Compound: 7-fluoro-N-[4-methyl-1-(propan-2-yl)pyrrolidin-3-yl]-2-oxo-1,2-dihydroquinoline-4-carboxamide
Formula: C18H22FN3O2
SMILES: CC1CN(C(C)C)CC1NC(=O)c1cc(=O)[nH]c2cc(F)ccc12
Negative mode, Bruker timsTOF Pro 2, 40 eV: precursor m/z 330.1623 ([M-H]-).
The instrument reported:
peak_mz = [162.0360, 134.0416, 330.1622, 245.0729, 142.0292]
height = [100, 18, 12, 8, 5]
Ion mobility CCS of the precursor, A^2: 188.0
